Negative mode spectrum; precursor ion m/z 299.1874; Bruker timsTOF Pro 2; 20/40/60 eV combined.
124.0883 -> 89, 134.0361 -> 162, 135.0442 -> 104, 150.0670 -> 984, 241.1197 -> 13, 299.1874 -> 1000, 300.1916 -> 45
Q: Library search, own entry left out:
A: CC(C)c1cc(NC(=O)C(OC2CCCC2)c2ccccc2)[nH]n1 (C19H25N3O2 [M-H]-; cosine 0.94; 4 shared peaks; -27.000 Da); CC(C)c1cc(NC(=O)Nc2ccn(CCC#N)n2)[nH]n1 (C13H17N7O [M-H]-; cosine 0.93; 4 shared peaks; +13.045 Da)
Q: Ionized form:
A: [M-H]-
Q: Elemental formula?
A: C17H24N4O
Q: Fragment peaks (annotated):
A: 150.0670 C7H8N3O-; 135.0442 C6H5N3O-; 134.0361 C6H4N3O-; 124.0883 C6H10N3-
Q: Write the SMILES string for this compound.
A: CCN(C)C(C(=O)Nc1cc(C(C)C)n[nH]1)c1ccccc1
